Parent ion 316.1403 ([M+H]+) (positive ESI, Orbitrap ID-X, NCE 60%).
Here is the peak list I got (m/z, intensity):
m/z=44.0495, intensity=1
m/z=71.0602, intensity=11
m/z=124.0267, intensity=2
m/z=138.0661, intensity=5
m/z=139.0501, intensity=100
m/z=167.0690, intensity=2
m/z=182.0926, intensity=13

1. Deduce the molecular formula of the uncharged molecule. C15H17N5O3
2. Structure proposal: COc1nn(C)cc1C(=O)NCCn1cc(-c2ccco2)cn1
